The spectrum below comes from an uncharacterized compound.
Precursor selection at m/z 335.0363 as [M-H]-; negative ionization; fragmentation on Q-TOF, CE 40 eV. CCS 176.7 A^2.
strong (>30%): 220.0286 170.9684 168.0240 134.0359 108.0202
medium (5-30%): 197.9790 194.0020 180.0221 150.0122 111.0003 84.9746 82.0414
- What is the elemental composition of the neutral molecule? C14H13ClN4O2S
- Present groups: amide; thioether; benzene ring; pyrazole; aryl chloride
- Molecular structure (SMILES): O=C(Nc1cn[nH]c1)C1CSCN1C(=O)c1ccc(Cl)cc1
- Name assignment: 3-(4-chlorobenzoyl)-N-(1H-pyrazol-4-yl)-1,3-thiazolidine-4-carboxamide
